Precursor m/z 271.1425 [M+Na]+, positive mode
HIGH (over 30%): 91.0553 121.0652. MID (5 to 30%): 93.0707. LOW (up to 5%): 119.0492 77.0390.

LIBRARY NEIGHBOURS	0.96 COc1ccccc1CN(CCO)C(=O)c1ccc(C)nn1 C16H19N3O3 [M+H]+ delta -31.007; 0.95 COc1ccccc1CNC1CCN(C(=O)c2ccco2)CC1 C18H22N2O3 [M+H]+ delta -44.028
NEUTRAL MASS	248.1525
CANDIDATE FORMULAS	C7H20N8S (+0.5 ppm), C14H20N2O2 (+3.2 ppm), C12H25O3P (-3.4 ppm), C9H21ClN6 (+6.7 ppm); 7 CHNOPSFCl formulas within 10 ppm
FORMULA	C14H20N2O2
FRAGMENTS	121.0652 C8H9O+, 93.0707 C7H9+, 91.0553 C7H7+
SMILES	CC(Cc1ccc(O)cc1)NC(=O)N1CCCC1
INSTRUMENT	Bruker timsTOF Pro 2
COLLISION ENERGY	40 eV
CCS	163.7
